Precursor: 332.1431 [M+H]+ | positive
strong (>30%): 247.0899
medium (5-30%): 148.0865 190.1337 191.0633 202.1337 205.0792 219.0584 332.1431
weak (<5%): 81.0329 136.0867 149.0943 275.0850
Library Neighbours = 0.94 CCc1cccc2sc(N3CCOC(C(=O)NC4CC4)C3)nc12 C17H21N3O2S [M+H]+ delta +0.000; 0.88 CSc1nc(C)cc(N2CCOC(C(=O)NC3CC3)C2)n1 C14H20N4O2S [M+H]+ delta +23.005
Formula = C17H21N3O2S
Smiles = Cc1nc(C)c(C(=O)NC2CCC(Oc3ccccn3)CC2)s1
Instrument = Orbitrap ID-X
Collision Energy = NCE 45%
